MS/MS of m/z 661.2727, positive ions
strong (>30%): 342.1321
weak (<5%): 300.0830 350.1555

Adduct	[2M+Na]+
Formula	C17H21NO5
Fragments	342.1321 C17H21NNaO5+, 300.0830 C14H15NNaO5+
Name	3-{7-oxabicyclo[2.2.1]heptane-2-amido}-4-(propan-2-yloxy)benzoic acid
Smiles	CC(C)Oc1ccc(C(=O)O)cc1NC(=O)C1CC2CCC1O2
Instrument	Bruker timsTOF Pro 2
Collision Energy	60 eV
Ccs	242.5
